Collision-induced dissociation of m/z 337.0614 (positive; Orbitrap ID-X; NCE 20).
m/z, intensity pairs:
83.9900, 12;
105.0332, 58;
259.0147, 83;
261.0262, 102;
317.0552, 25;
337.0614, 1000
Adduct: [M+H]+
Formula: C16H11F3N2OS
Name: [3-amino-4-methyl-6-(trifluoromethyl)thieno[2,3-b]pyridin-2-yl](phenyl)methanone
Smiles: Cc1cc(C(F)(F)F)nc2sc(C(=O)c3ccccc3)c(N)c12
